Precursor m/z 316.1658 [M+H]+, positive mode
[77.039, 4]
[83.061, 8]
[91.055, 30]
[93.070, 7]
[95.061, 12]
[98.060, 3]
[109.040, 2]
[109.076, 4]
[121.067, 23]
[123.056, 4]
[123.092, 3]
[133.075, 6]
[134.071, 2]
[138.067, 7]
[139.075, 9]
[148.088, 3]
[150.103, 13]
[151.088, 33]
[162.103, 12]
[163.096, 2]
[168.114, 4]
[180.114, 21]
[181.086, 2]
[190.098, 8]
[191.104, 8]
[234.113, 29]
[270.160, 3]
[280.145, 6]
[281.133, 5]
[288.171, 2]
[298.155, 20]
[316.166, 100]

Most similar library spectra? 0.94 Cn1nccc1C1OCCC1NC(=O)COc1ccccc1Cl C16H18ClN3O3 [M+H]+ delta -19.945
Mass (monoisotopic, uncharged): 315.1583
Which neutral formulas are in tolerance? C17H21N3O3 (+0.7 ppm), C11H27Cl2N5O (-2.4 ppm), C9H25N5O5S (+2.8 ppm), C8H26N7O2PS (-6.7 ppm), C13H27ClFNO4 (-8.7 ppm); 35 CHNOPSFCl formulas within 10 ppm
State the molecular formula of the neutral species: C17H21N3O3
Give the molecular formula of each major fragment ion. 234.113 C13H16NO3+, 151.088 C8H11N2O+, 91.055 C7H7+
Q: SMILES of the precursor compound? Cc1ccc(OCC(=O)NC2CCOC2c2ccnn2C)cc1
MS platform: Bruker timsTOF Pro 2
Which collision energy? stepped 20/40/60 eV
CCS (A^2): 180.6
